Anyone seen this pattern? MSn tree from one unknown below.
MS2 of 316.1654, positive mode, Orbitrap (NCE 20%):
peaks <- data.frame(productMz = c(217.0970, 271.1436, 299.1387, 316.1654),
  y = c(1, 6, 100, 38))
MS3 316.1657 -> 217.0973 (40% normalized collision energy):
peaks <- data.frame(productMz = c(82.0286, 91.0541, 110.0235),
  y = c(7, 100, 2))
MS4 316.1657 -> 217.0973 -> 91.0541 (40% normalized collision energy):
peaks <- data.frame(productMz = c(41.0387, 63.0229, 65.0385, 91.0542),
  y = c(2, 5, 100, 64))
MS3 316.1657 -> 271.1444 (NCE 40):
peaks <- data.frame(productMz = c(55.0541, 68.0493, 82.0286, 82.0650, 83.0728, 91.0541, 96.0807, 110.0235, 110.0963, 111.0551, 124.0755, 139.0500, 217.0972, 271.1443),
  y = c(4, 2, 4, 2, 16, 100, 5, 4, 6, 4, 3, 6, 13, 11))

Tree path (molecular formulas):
C17H22N3O3+ -(C5H9NO)-> C12H13N2O2+ -(C5H6N2O2)-> C7H7+
C17H22N3O3+ -(CH3NO)-> C16H19N2O2+
Which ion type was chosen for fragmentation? [M+H]+
Suggest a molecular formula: C17H21N3O3
Structural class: Organic acids and derivatives > Carboxylic acids and derivatives > Amino acids, peptides, and analogues
In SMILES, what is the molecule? NC(=O)C1CCN(C2CC(=O)N(Cc3ccccc3)C2=O)CC1
